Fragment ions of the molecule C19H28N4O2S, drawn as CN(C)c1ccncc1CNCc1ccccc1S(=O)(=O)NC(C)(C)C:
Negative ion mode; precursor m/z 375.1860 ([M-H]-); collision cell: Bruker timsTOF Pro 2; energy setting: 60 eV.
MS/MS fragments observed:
{"mz_array": [63.9637,77.0398,78.0350,92.0509,118.0282,120.0108,130.0631,132.0808,136.0435,141.0000,156.0117,170.0282,196.0447,212.0752], "intensity_array": [2,3,3,100,4,4,3,3,12,9,25,5,3,10], "ann": ["O2S-","C6H5-","C5H4N-","C6H6N-","","","","","C4H10NO2S-","C6H5O2S-","C6H6NO2S-","C7H8NO2S-","C9H10NO2S-","C10H14NO2S-"]}
Ion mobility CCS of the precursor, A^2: 188.6
